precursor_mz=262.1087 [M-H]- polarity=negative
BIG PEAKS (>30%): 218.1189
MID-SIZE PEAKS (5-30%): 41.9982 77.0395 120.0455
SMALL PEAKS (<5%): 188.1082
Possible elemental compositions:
C14H17NO4 (+0.8 ppm), C7H17N7O2S (-1.8 ppm), C9H18ClN5O2 (+4.1 ppm); 8 CHNOPSFCl formulas within 5 ppm
State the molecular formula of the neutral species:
C14H17NO4
Parent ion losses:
CO2 (carbon dioxide) to 218.1189
Do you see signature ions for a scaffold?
41.9982 = cyanate
Connectivity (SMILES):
CC1(C)OCCC1NC(=O)c1ccc(C(=O)O)cc1
Instrument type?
Orbitrap ID-X
Energy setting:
NCE 60
